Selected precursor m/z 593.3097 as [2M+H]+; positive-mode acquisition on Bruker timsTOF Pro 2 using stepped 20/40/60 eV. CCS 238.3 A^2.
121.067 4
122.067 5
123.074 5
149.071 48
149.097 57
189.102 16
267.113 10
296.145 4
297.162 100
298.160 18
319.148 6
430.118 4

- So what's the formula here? C18H20N2O2
- Major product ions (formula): 297.162 C18H21N2O2+; 149.097 C10H13O+; 149.071 C8H9N2O+
- Structure, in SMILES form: CCC(Nc1ccc2c(c1)C(=O)NC2)c1ccc(OC)cc1
